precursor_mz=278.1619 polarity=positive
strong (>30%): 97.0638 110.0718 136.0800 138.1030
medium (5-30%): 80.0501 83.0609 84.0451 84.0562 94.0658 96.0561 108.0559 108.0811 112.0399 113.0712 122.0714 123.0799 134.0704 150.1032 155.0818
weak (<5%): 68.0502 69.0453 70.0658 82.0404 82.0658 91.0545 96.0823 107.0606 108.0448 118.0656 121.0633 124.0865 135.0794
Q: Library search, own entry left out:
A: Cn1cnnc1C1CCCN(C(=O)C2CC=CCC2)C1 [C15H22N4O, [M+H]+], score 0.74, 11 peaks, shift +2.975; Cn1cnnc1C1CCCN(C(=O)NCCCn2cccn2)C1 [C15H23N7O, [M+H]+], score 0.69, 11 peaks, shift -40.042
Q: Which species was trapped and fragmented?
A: [M+H]+
Q: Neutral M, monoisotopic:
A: 277.1539
Q: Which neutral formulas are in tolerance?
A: C13H19N5O2 (+2.7 ppm), C12H24ClN3O2 (-3.9 ppm), C13H27NOS2 (+4.4 ppm); 9 CHNOPSFCl formulas within 10 ppm
Q: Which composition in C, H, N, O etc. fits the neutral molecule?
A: C13H19N5O2
Q: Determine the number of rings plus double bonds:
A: 7
Q: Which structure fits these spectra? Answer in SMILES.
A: CN1C(=O)CC(N2CCCC(c3nncn3C)C2)C1=O
Q: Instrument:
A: Bruker timsTOF Pro 2
Q: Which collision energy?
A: 60 eV
Q: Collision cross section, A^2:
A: 162.8
